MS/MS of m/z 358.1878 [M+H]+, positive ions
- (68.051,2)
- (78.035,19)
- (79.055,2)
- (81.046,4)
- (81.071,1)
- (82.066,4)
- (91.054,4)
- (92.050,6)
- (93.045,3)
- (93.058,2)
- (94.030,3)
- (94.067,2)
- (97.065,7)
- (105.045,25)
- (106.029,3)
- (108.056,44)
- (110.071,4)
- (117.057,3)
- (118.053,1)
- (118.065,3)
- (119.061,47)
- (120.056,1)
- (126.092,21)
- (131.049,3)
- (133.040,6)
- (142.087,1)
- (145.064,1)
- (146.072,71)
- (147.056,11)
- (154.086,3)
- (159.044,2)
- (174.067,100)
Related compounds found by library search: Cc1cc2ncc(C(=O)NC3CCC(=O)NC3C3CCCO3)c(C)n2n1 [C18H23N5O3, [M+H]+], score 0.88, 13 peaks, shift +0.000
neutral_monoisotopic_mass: 357.1801
Possible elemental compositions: C18H23N5O3 (+1.2 ppm), C11H28N5O6P (+7.8 ppm), C15H27N5O3S (-8.2 ppm), C15H33Cl2N3S (+9.2 ppm); 45 CHNOPSFCl formulas within 10 ppm
What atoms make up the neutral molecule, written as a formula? C18H23N5O3
2D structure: CNC(=O)C12CCOCC1CN(C(=O)c1cnc3cc(C)nn3c1C)C2
Instrument: Bruker timsTOF Pro 2
Which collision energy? 60 eV
Collision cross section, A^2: 189.1
